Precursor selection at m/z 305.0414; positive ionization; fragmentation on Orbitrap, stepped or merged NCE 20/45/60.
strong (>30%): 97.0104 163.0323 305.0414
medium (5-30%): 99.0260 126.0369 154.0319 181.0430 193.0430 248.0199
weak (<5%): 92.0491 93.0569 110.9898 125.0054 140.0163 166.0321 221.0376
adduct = [M+H]+
neutral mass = 304.0340
formula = C14H12N2O2S2
groups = ketone; thiophene; pyrimidine
smiles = Cc1sc2ncn(CC(=O)c3cccs3)c(=O)c2c1C
